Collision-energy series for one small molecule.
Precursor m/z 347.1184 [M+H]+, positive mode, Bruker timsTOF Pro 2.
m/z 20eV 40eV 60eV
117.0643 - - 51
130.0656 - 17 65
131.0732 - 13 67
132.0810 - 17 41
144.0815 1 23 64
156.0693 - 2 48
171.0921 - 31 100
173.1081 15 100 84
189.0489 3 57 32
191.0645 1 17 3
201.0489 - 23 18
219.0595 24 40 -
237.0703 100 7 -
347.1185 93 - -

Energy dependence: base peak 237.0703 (C11H13N2O2S+) at low CE -> 171.0921 (C11H11N2+) at high CE.
{"formula": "C16H18N4O3S", "smiles": "CCc1nc(CS(=O)(=O)c2nccn2-c2cccc(C)c2C)no1", "name": "3-({[1-(2,3-dimethylphenyl)-1H-imidazol-2-yl]sulfonyl}methyl)-5-ethyl-1,2,4-oxadiazole"}
